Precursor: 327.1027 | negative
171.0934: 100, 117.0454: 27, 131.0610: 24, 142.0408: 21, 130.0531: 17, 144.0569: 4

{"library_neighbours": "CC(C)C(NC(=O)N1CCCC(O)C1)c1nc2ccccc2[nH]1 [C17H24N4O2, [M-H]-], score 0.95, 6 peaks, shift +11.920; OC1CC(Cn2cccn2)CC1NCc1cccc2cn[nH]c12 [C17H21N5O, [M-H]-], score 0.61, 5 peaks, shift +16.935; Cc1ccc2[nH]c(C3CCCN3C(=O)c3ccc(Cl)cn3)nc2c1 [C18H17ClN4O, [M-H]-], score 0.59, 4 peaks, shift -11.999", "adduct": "[M-H]-", "neutral_mass": "328.1091", "formula": "C17H17ClN4O", "precursor_ion": "C17H16ClN4O-", "groups": "amide, benzene ring, pyridine, imidazole, aryl chloride", "smiles": "CC(C)C(NC(=O)c1ccncc1Cl)c1nc2ccccc2[nH]1", "instrument": "Bruker timsTOF Pro 2", "collision_energy": "60 eV", "ccs": "179.0"}
